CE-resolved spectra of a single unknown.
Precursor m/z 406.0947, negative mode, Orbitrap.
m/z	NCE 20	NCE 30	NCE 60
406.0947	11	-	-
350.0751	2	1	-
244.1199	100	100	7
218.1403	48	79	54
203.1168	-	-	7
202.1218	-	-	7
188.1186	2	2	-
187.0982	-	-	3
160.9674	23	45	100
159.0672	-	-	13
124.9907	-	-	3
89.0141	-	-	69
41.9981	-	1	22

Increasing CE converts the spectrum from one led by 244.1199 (C12H14N5O-) to one led by 160.9674 (C5H3Cl2N2-).
Which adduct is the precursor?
[M-H]-
Assign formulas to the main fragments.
244.1199 C12H14N5O-; 218.1403 C11H16N5-; 160.9674 C5H3Cl2N2-; 159.0672 C8H7N4-; 89.0141 C5HN2-; 41.9981 CNO-
Which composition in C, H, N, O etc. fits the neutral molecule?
C17H19Cl2N7O
SMILES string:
Cc1nn(C)c2nc(NNC(=O)Nc3cc(Cl)nc(Cl)c3)cc(C(C)C)c12
